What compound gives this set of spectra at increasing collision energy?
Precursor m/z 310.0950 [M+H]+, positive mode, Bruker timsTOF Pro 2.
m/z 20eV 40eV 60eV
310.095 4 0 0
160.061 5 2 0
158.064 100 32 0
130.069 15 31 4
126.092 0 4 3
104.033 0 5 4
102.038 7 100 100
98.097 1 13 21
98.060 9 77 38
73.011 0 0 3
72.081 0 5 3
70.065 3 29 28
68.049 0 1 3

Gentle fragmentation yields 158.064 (C7H12NOS+) as the main ion, while stronger fragmentation makes 102.038 (C4H8NS+) the main ion.
1. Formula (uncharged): C10H14F3N5OS
2. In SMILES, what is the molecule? CC(Sc1nnnn1CC(F)(F)F)C(=O)N1CCCC1
